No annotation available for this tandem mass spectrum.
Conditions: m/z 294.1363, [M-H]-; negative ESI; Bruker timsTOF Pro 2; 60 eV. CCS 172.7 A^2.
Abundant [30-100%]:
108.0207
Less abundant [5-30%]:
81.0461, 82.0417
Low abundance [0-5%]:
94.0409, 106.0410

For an [M-H]- ion, the uncharged species has mass 294.1363 + 1.0073 = 295.1436 Da.
Of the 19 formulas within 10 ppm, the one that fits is C16H17N5O (+0.9 ppm, RDBE 11).
Fragments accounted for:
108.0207 C4H2N3O-, loss of C12H14N2
82.0417 C3H4N3-, loss of C13H12N2O
81.0461 C4H5N2-, loss of C12H11N3O
Cleavage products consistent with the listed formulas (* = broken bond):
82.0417 *Nc1ccnn1*
81.0461 *c1cc(C)n[nH]1
Best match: 3-methyl-N-[1-(2-phenylethyl)-1H-pyrazol-5-yl]-1H-pyrazole-5-carboxamide (C16H17N5O), SMILES Cc1cc(C(=O)Nc2ccnn2CCc2ccccc2)[nH]n1
